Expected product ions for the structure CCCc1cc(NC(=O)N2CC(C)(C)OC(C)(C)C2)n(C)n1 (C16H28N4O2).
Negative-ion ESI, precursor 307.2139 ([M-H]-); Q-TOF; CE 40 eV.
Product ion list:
#1 307.214|0.11
#2 164.082|0.06
#3 138.104|1.00
#4 136.088|0.07
#5 126.092|0.12
#6 124.076|0.02
#7 123.079|0.41
#8 94.040|0.03
CCS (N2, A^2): 185.7
